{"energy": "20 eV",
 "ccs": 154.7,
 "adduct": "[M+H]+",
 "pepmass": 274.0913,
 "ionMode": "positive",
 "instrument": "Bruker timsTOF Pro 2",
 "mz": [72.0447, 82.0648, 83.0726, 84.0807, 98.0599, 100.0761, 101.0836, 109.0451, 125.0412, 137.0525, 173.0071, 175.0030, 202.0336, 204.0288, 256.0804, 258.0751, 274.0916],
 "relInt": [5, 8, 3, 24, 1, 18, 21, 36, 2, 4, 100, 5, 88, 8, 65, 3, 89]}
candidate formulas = C12H14ClF2N3 (-1.5 ppm), C12H16FNO3S (+1.9 ppm), C9H17F2NO4S (-2.2 ppm), C7H17ClFN5OS (+5.1 ppm), C8H16FNO8 (-7.2 ppm); 25 CHNOPSFCl formulas within 10 ppm
formula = C12H16FNO3S
fragments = 256.0804 C12H15FNO2S+, 202.0336 C8H9FNO2S+, 173.0071 C7H6FO2S+, 109.0451 C7H6F+, 101.0836 C5H11NO+, 100.0761 C5H10NO+, 84.0807 C5H10N+, 82.0648 C5H8N+
diagnostic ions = 109.0451 = fluorobenzyl, 84.0807 = tetrahydropyridinium (piperidine type)
smiles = Cc1cc(F)ccc1S(=O)(=O)N1CCC(O)CC1
